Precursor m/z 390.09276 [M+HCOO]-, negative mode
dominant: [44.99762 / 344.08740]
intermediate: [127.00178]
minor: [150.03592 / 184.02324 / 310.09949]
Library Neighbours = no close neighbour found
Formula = C17H16FN3O2S
Precursor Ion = C18H17FN3O4S-
Fragments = 344.08740 C17H15FN3O2S-; 127.00178 C6H4FS-
Groups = amide, thioether, benzene ring, furan, pyrazole, aryl fluoride
Smiles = Cn1nccc1-c1ccc(CNC(=O)CSc2ccc(F)cc2)o1
Instrument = Orbitrap ID-X
Collision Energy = NCE 15
